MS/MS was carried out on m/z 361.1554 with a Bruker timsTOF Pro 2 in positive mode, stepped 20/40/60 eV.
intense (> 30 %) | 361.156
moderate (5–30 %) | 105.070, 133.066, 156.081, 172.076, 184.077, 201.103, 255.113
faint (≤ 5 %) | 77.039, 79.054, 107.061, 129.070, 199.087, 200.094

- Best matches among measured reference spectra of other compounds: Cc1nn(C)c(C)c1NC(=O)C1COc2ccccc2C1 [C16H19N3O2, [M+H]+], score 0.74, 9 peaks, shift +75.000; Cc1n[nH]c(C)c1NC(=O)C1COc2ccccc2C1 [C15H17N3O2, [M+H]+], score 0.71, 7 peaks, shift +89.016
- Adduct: [M+H]+
- Chemical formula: C22H20N2O3
- What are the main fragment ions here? 255.113 C15H15N2O2+; 201.103 C12H13N2O+; 184.077 C12H10NO+; 156.081 C11H10N+; 105.070 C8H9+
- Total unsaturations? 14
- Predicted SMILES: O=C(NCc1ccnc(Oc2ccccc2)c1)C1COc2ccccc2C1
- Which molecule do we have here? N-[(2-phenoxypyridin-4-yl)methyl]-3,4-dihydro-2H-1-benzopyran-3-carboxamide
